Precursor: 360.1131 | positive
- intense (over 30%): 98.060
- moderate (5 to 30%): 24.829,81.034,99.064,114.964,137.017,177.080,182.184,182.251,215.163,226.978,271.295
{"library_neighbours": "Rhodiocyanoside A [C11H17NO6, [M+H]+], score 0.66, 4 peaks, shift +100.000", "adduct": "[M+H]+", "formula": "C16H17N5O3S", "smiles": "c1ccsc1-c1noc(C2COCCN2Cc2nc(C3CC3)no2)n1", "instrument": "Bruker timsTOF Pro 2", "collision_energy": "40 eV", "ccs": "259.7"}
